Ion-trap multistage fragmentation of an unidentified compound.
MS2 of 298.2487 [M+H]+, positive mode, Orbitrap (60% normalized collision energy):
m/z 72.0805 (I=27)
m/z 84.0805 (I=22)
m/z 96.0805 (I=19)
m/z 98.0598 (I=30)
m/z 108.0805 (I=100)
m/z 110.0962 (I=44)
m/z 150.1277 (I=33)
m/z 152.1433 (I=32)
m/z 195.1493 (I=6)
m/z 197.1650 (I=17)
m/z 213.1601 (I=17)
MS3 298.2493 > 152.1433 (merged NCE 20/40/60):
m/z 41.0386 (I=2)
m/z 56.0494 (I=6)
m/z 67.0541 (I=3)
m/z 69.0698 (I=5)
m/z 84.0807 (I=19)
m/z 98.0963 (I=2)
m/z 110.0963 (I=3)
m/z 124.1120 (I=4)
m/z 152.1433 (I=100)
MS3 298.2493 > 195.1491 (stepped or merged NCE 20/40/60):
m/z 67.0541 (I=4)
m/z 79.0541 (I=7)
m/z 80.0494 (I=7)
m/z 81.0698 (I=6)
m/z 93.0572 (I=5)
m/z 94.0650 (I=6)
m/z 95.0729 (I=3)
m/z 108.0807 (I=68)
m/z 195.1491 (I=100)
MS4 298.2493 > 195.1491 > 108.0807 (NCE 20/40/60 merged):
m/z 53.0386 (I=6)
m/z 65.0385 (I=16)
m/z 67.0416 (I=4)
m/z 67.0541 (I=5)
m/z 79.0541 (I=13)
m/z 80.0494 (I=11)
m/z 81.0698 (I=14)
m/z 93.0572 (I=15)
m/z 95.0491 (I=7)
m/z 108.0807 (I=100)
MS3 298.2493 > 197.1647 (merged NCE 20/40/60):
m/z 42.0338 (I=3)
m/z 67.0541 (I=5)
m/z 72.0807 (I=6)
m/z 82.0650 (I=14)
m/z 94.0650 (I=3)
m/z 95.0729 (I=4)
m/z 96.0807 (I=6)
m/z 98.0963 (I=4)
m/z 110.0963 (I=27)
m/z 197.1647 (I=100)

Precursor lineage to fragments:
C16H32N3O2+ -(C6H14N2O2)-> C10H18N+
C16H32N3O2+ -(C5H13NO)-> C11H19N2O+ -(C4H9NO)-> C7H10N+
C16H32N3O2+ -(C5H11NO)-> C11H21N2O+
Molecular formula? C16H31N3O2
Structure, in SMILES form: CC(C)NC(=O)CN1CCC(O)(CN2CCCCC2)CC1
Record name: 2-{4-hydroxy-4-[(piperidin-1-yl)methyl]piperidin-1-yl}-N-(propan-2-yl)acetamide
